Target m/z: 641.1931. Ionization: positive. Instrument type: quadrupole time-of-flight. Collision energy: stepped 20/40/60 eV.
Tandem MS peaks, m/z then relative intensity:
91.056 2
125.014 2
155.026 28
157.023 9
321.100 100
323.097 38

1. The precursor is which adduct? [2M+H]+
2. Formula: C16H17ClN2O3
3. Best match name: N-[(5-chloro-2-methoxyphenyl)methyl]-N,1-dimethyl-2-oxo-1,2-dihydropyridine-4-carboxamide
4. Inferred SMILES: c1(C(=O)N(C)Cc2cc(Cl)ccc2OC)ccn(C)c(=O)c1
